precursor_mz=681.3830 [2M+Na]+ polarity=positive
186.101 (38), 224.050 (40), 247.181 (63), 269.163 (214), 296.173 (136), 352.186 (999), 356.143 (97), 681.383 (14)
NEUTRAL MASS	329.1964
FORMULA	C16H23N7O
PRECURSOR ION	C32H46N14NaO2+
FRAGMENTS	352.186 C16H23N7NaO+
SMILES	c12ccc(N3CCCN(C(=O)CC4CCCC4)CC3)nn1nnn2
INSTRUMENT	Bruker timsTOF Pro 2
COLLISION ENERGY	20/40/60 eV combined
CCS	247.3
